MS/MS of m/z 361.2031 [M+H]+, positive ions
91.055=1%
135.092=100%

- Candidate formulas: C9H23F3N10O2 (+0.2 ppm), C22H24N4O (+2.3 ppm), C17H30FN2O3P (-5.5 ppm), C16H29ClN4O3 (+8.3 ppm); 49 CHNOPSFCl formulas within 10 ppm
- Give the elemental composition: C22H24N4O
- Substructures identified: amide; secondary amine; benzene ring; pyrazole
- Which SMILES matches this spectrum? O=C(Nc1ccccc1)C(NCc1cc2n(n1)CCCC2)c1ccccc1
- Instrument: Bruker timsTOF Pro 2
- Which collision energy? 40 eV
- Collision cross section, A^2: 194.7
